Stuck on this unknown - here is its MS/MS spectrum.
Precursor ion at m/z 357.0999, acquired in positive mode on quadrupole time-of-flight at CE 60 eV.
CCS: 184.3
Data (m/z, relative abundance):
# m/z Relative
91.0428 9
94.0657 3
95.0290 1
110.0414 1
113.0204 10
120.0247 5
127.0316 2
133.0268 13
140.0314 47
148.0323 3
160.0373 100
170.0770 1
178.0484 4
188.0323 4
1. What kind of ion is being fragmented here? [M+H]+
2. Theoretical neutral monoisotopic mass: 356.0919
3. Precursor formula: C15H16F3N4OS+
4. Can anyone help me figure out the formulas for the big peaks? 188.0323 C8H5F3NO+; 160.0373 C7H5F3N+; 120.0247 C7H3FN+
5. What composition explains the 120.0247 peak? C7H3FN+
6. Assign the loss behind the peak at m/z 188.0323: C7H11N3S
7. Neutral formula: C15H15F3N4OS
8. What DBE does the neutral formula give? 9
9. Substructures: amide; primary amine; pyridine; thiazole; trifluoromethyl
10. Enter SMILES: Cc1ncc(C(F)(F)F)cc1C(=O)Nc1nc2c(s1)CC(N)CC2
11. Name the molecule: N-[(6S)-6-amino-4,5,6,7-tetrahydro-1,3-benzothiazol-2-yl]-2-methyl-5-(trifluoromethyl)pyridine-3-carboxamide
